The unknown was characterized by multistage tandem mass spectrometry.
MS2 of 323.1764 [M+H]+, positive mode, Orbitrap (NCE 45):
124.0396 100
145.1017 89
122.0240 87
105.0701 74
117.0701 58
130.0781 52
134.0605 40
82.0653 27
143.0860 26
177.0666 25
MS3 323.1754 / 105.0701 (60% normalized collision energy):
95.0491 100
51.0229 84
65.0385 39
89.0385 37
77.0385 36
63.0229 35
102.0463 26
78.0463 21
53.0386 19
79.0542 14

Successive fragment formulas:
C20H23N2O2+, minus C12H14N2O2 gives C8H9+
Predicted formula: C20H22N2O2
Annotation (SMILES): Cc1ccccc1C1CC(N(C(=O)c2cncc(O)c2)C2CC2)C1
